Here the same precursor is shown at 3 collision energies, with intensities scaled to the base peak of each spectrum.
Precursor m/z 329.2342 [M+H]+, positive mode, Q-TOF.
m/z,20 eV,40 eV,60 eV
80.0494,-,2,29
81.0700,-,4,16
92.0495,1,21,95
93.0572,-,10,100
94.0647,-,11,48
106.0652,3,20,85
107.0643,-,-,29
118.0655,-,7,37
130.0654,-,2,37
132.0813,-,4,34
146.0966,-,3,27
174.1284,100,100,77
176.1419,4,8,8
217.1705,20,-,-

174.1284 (C12H16N+) rules the low-energy spectrum, and 93.0572 (C6H7N+) rules the high-energy one.
fragments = 217.1705 C14H21N2+; 174.1284 C12H16N+; 146.0966 C10H12N+; 132.0813 C9H10N+; 130.0654 C9H8N+; 118.0655 C8H8N+; 106.0652 C7H8N+; 94.0647 C6H8N+
formula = C19H28N4O
smiles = CCCc1noc(C(C)NC(c2cccnc2)C2CCCCC2)n1
